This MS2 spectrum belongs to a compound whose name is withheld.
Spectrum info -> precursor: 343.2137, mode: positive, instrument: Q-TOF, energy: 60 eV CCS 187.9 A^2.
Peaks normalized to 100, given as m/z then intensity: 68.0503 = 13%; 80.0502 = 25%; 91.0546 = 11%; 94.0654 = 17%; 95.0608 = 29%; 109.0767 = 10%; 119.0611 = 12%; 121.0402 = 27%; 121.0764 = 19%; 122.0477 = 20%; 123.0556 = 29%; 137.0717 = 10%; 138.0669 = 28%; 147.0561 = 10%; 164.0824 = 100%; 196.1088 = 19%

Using [M+H]+, the arithmetic 343.2137 - 1.0073 gives 342.2064 Da for M.
Tolerance 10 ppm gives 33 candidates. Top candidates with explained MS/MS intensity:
C16H27FN4O3 -0.9 ppm, 97%
C19H26N4O2 +2.5 ppm, 100%
C14H27ClN8 +5.0 ppm, 95%
C12H23FN10O +7.0 ppm, 100%
C16H30N4O2S -7.4 ppm, 97%
Tie-break: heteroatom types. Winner C19H26N4O2 (+2.5 ppm, RDBE 9); runner-up C12H23FN10O needs more element kinds.
Main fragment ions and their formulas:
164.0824 C8H10N3O+, loss of C11H17NO
138.0669 C6H8N3O+, loss of C13H19NO
123.0556 C6H7N2O+, loss of C13H20N2O
121.0402 C6H5N2O+, loss of C13H22N2O
95.0608 C5H7N2+, loss of C14H20N2O2
For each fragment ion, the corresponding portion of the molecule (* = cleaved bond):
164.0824 *CCn1nc(C)c(NC(*)=O)c1C
138.0669 *C(=O)Nc1c(C)nn(*)c1C
95.0608 *c1c(C)nn(*)c1C
Solution: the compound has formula C19H26N4O2 and SMILES c1(NC(=O)N2CC(C)C2c2ccccc2)c(C)nn(CCOC)c1C.
